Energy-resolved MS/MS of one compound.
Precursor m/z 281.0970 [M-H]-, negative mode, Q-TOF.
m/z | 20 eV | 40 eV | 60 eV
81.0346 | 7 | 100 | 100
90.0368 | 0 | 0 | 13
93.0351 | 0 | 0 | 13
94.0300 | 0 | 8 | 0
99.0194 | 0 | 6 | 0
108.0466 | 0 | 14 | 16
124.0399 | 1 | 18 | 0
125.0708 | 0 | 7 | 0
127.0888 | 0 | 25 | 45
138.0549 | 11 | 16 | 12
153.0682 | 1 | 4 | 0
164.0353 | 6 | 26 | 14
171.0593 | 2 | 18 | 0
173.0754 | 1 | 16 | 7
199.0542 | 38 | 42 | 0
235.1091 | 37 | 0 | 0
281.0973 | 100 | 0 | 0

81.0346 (C5H5O-) becomes the base peak at high energy, while 281.0973 (C13H17N2O3S-) holds that role at low energy.
Q: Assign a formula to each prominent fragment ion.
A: 235.1091 C12H15N2O3-, 199.0542 C8H11N2O2S-, 173.0754 C7H13N2OS-, 171.0593 C7H11N2OS-, 164.0353 C8H6NO3-, 138.0549 C7H8NO2-, 127.0888 C6H11N2O-, 124.0399 C6H6NO2-
Q: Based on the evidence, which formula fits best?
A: C13H18N2O3S
Q: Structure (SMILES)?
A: Cc1occc1C(=O)NCC(=O)NC1CCSCC1
